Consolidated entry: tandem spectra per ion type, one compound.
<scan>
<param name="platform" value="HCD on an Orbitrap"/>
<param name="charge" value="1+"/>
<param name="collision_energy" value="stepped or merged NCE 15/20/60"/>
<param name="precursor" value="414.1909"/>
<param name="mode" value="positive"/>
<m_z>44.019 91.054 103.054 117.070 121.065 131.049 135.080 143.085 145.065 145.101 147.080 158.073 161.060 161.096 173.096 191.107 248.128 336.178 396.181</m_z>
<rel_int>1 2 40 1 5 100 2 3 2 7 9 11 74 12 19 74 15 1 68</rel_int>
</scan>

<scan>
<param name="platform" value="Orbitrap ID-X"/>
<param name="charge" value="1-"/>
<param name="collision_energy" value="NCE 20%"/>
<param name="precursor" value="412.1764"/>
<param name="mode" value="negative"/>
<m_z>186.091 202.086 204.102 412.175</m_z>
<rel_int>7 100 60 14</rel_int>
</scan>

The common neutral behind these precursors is 413.1836 from 414.1909 as [M+H]+; 413.1837 from 412.1764 as [M-H]-.
formula	C23H27NO6
smiles	COc1ccccc1C1(C(=O)NCCC(O)c2ccc3c(c2)OCO3)CCOCC1
